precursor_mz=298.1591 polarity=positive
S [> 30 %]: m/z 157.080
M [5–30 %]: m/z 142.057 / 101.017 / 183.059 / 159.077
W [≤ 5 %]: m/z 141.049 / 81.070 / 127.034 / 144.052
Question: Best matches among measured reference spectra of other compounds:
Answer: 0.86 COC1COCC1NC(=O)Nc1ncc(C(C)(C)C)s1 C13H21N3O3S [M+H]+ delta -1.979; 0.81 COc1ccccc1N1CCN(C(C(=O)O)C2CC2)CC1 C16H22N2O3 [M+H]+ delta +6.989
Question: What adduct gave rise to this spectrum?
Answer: [M+H]+
Question: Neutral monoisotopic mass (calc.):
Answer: 297.1511
Question: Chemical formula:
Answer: C14H23N3O2S
Question: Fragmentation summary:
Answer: 157.080 C7H13N2S+, 142.057 C6H10N2S+, 101.017 C3H5N2S+
Question: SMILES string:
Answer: CC(C)(C)c1cnc(NC(=O)NC2CC(O)C2(C)C)s1
Question: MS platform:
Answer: Bruker timsTOF Pro 2
Question: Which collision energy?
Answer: 40 eV
Question: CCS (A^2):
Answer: 177.9
